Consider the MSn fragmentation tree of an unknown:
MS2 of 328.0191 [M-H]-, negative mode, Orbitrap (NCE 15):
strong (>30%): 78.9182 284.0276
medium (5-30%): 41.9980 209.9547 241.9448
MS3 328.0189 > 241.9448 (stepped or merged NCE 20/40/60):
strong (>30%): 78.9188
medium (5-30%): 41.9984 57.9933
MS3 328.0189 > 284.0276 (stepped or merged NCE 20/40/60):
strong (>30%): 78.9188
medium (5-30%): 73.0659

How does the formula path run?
C13H15BrNO4- -(C5H10O)-> C8H5BrNO3-
C13H15BrNO4- -(CO2)-> C12H15BrNO2-
Q: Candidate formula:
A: C13H16BrNO4
Q: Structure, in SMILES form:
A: CC(C)(C)OC(=O)NC(C(=O)O)c1ccccc1Br
